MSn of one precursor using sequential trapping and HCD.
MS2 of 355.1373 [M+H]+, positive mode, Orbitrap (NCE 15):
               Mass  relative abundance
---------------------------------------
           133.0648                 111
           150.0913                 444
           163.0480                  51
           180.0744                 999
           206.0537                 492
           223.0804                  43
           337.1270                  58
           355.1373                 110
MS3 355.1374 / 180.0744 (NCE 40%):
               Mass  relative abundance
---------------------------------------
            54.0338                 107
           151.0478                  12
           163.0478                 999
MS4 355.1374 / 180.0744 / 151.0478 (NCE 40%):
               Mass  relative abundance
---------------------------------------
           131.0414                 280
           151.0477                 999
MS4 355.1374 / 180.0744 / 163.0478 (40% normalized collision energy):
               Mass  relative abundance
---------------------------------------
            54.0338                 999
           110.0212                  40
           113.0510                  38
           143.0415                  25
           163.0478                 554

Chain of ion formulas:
C16H18F3N4O2+, minus C10H9NO2 gives C6H9F3N3+, minus CH3N gives C5H6F3N2+
C16H18F3N4O2+, minus C10H9NO2 gives C6H9F3N3+, minus H3N gives C6H6F3N2+
Formula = C16H17F3N4O2
Smiles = C(NC(=O)NC1c2ccccc2CC1O)c1nccn1CC(F)(F)F
